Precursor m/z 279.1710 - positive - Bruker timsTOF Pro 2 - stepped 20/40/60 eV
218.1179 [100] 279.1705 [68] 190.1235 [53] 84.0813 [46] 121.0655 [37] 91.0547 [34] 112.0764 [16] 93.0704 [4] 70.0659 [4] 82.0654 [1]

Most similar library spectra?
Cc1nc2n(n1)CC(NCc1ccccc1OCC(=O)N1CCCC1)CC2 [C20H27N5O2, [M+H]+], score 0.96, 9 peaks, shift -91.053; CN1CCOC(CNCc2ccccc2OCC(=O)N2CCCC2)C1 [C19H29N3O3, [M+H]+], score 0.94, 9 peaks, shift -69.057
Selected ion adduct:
[M+H]+
What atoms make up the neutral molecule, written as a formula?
C15H22N2O3
What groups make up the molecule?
amide, alcohol, secondary amine, benzene ring, pyrrolidine
Tentative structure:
O=C(COc1ccccc1CNCCO)N1CCCC1
Name:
2-(2-{[(2-hydroxyethyl)amino]methyl}phenoxy)-1-(pyrrolidin-1-yl)ethan-1-one
